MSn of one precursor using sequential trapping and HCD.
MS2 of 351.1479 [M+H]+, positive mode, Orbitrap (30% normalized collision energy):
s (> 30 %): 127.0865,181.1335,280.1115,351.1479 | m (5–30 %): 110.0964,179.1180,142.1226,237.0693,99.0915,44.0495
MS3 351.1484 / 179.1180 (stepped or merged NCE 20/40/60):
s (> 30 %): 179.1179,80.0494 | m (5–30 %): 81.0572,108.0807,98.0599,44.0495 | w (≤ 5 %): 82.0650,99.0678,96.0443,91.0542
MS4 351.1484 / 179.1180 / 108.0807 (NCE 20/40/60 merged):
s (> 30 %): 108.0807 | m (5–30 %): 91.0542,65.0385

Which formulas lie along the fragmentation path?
C16H23N4O3S+, minus C6H8N2O2S gives C10H15N2O+, minus C3H5NO gives C7H10N+
Formula	C16H22N4O3S
Smiles	CN1CCC(N2CCC(NC(=O)c3ccc(C(N)=O)s3)CC2)C1=O
